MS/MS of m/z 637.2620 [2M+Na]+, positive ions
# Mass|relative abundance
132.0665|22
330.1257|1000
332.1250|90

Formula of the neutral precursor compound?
C15H21N3O2S
Instrument:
Bruker timsTOF Pro 2
Which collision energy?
40 eV
Collision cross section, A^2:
245.5
